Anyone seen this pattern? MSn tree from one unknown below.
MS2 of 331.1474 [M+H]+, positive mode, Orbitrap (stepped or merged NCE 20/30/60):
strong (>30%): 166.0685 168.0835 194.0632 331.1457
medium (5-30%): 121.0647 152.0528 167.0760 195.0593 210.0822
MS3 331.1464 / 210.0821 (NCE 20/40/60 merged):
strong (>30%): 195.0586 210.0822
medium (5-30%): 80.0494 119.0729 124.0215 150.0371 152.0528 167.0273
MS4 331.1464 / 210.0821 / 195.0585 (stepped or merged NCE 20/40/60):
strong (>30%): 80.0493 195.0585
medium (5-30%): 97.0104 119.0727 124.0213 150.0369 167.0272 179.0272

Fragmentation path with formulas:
C18H23N2O2S+, minus C8H9O gives C10H14N2OS+, minus CH3 gives C9H11N2OS+
Top-ranked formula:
C18H22N2O2S
In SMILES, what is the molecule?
CCN1CCCc2cc(C(=O)NCc3cccc(OC)c3)sc21
What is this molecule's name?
7-ETHYL-N-[(3-METHOXYPHENYL)METHYL]-4H,5H,6H,7H-THIENO[2,3-B]PYRIDINE-2-CARBOXAMIDE
